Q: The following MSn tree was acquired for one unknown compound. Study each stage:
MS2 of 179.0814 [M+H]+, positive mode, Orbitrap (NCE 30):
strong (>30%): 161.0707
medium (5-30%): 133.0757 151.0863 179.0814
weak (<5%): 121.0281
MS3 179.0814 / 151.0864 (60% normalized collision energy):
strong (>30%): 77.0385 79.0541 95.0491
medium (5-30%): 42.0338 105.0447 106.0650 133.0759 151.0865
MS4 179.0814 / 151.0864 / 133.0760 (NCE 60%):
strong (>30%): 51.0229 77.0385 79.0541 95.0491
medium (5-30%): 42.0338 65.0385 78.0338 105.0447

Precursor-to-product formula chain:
C9H11N2O2+, minus CO gives C8H11N2O+, minus H2O gives C8H9N2+
{"formula": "C9H10N2O2", "smiles": "Nc1ncc2c(c1C(=O)O)CCC2"}
